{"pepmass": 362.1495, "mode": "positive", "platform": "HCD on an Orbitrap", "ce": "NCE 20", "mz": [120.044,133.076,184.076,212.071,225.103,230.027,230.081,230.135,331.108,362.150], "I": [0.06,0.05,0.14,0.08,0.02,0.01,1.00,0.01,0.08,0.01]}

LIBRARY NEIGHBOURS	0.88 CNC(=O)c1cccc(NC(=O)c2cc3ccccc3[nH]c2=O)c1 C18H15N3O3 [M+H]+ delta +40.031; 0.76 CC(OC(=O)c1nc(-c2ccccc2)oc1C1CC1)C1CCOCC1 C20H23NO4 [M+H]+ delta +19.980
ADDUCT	[M+H]+
NEUTRAL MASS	361.1426
FORMULA	C21H19N3O3
NEUTRAL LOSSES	CH5N (methylamine) to 331.108
SMILES	CNC(=O)c1cccc(NC(=O)c2nc(-c3ccccc3)oc2C2CC2)c1
